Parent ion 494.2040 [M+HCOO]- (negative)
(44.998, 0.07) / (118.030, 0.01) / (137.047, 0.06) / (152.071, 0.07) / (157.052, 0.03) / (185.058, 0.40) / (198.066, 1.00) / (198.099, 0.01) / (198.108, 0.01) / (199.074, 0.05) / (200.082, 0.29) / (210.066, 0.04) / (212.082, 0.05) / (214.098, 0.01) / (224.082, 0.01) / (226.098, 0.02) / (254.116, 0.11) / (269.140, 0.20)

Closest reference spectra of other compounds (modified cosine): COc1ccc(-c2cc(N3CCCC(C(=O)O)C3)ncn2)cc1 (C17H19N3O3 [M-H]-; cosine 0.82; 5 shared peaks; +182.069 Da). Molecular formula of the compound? C24H27N5O4. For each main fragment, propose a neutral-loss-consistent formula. 210.066 C12H8N3O-. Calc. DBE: 14. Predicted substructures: methoxy; urea; benzene ring; piperazine. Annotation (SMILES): COc1ccc(-c2ccc(N3CCN(C(=O)Nc4cc(OC)cc(OC)c4)CC3)nn2)cc1. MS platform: Orbitrap ID-X. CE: 60% (normalized).
